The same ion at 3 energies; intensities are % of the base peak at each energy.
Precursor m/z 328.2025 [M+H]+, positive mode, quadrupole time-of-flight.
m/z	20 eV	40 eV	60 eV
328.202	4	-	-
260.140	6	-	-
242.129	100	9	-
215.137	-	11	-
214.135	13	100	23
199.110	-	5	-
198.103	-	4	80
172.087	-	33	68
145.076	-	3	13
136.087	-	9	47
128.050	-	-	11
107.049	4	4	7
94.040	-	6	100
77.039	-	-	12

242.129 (C14H16N3O+) dominates at low energy and 94.040 (C4H4N3+) at high energy.
Peak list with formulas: 242.129 C14H16N3O+; 214.135 C13H16N3+; 198.103 C12H12N3+; 172.087 C10H10N3+; 136.087 C7H10N3+; 128.050 C9H6N+; 94.040 C4H4N3+; 77.039 C6H5+. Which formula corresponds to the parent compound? C19H25N3O2. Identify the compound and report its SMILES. CC(C)c1cc(NC(=O)C(OC2CCCC2)c2ccccc2)[nH]n1.
